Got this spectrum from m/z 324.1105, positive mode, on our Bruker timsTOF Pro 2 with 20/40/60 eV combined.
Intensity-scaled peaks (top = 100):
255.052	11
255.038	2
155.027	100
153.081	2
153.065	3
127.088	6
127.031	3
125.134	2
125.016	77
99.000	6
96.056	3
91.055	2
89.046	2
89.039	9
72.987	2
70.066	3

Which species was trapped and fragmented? [M+H]+. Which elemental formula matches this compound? C15H18ClN3O3. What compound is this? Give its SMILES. COc1ccc(Cl)cc1CNC(=O)N1CC(=O)N(C2CC2)C1.
